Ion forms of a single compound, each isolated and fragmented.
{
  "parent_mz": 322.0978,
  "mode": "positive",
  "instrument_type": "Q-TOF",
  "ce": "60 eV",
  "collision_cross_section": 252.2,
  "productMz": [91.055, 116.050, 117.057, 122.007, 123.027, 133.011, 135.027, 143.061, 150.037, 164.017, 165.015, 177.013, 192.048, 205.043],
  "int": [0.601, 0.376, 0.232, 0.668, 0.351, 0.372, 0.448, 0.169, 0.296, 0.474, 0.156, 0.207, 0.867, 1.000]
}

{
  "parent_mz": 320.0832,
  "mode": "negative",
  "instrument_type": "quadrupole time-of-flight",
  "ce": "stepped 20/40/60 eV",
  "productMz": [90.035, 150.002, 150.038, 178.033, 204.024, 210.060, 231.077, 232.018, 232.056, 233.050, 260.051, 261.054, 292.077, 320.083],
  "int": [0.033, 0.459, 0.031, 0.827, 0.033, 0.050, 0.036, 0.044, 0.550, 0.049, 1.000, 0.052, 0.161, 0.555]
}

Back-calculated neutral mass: 321.0905 from 322.0978 as [M+H]+, 321.0905 from 320.0832 as [M-H]-.
What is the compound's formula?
C13H15N5O3S
Label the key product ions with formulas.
from the [M-H]- precursor, 233.050 C10H9N4OS-, 210.060 C10H12NO2S-, 178.033 C9H8NOS-, 150.038 C8H8NS-, 150.002 C7H4NOS-
Deduced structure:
COC(=O)c1c(NC(=O)Cn2cnnn2)sc2c1CCCC2
